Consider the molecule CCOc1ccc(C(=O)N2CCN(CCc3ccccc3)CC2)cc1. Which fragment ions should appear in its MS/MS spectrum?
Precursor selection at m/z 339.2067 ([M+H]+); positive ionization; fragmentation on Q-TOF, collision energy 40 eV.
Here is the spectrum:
Peak m/z,I(rel),annotation
149.060,705,C9H9O2+
121.029,999,C7H5O2+
93.033,83,C6H5O+
CCS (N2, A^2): 190.4
